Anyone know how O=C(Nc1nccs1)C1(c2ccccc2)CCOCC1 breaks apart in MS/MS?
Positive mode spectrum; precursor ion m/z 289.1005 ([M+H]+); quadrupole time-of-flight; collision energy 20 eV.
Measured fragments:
strong (>30%): 161.0964 [C11H13O+] 289.1008 [C15H17N2O2S+]
medium (5-30%): 101.0172 [C3H5N2S+] 131.0860 [C10H11+] 143.0858 [C11H11+]
weak (<5%): 91.0546 [C7H7+] 105.0703 [C8H9+] 117.0702 [C9H9+]
Collision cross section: 165.9
